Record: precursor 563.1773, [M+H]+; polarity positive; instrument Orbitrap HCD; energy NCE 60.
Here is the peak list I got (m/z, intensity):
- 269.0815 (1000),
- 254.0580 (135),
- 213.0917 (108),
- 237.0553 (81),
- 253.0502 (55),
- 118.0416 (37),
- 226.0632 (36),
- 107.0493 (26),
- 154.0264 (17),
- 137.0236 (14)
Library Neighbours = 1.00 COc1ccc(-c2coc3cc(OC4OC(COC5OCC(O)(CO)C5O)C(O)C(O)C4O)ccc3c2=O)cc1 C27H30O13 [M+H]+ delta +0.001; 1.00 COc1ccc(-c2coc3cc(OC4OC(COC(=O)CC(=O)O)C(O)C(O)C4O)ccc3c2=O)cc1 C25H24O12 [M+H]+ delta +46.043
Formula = C27H30O13
Precursor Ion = C27H31O13+
Fragments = 269.0815 C16H13O4+; 254.0580 C15H10O4+; 237.0553 C15H9O3+
Class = Isoflavonoids / Isoflavonoid O-glycosides
Np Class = Shikimates and Phenylpropanoids; Isoflavonoids
Groups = alcohol, methoxy, glycoside, benzene ring
Name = Glycyroside
Smiles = COc1ccc(-c2coc3cc(OC4OC(CO)C(O)C(O)C4OC4OCC(O)(CO)C4O)ccc3c2=O)cc1
Main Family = Fabaceae
